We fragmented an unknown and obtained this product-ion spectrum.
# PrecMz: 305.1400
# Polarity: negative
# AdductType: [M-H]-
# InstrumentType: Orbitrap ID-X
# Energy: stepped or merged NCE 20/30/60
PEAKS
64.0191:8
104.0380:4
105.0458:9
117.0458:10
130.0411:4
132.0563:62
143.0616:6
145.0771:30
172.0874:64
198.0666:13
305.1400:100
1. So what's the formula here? C18H18N4O
2. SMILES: Cc1cc(NC2CCC(=O)NC2c2ccccc2)ncc1C#N
